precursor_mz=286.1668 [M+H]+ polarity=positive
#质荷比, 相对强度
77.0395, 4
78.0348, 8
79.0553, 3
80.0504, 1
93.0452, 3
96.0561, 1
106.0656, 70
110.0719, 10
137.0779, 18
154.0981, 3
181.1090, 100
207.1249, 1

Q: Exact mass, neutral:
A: 285.1590
Q: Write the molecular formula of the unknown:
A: C15H19N5O
Q: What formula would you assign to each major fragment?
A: 181.1090 C8H13N4O+, 110.0719 C5H8N3+, 106.0656 C7H8N+, 78.0348 C5H4N+, 77.0395 C6H5+
Q: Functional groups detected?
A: pyridine, morpholine, pyrimidine
Q: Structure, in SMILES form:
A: C1CN(c2cc(NC(C)c3cccnc3)ncn2)CCO1
Q: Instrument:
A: Bruker timsTOF Pro 2
Q: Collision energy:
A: 40 eV
Q: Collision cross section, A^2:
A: 169.9
